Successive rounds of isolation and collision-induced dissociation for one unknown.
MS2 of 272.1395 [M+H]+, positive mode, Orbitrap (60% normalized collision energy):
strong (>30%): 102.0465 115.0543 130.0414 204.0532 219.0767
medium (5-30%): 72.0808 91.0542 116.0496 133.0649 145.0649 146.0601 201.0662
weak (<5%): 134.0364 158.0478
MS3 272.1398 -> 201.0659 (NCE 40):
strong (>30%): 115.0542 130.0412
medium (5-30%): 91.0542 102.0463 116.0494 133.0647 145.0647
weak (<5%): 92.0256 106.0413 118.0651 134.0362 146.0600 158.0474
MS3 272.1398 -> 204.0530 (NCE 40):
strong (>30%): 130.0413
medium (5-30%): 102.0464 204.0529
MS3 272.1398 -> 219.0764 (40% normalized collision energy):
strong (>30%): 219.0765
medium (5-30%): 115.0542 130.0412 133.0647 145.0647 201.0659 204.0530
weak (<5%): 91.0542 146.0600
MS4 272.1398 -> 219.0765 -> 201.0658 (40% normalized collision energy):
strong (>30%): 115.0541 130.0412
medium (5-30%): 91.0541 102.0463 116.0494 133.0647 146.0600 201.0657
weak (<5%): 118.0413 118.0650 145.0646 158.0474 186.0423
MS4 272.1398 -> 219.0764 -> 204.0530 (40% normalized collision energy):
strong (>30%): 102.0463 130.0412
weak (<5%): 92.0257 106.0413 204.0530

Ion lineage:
C15H18N3O2+ -(C4H9N)-> C11H9N2O2+
- Candidate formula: C15H17N3O2
- Candidate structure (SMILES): COc1ccccc1-c1cc(C(=O)N2CC(C)C2)[nH]n1
